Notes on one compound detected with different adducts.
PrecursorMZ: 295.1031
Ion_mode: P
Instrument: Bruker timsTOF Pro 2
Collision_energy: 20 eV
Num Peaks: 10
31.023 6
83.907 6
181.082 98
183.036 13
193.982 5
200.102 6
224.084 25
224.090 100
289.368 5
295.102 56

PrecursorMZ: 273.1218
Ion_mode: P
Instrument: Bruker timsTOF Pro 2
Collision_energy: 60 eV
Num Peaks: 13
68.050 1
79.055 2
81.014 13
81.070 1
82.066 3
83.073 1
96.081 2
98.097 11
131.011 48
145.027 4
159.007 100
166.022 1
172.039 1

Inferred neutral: 272.1139 from 295.1031 as [M+Na]+, 272.1145 from 273.1218 as [M+H]+
Q: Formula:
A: C13H15F3N2O
Q: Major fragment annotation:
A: from the [M+H]+ precursor, 159.007 C7H2F3O+; 131.011 C6H2F3+; 98.097 C6H12N+
Q: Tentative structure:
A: c1(F)cc(F)c(C(=O)NC2CNCCC2C)c(F)c1
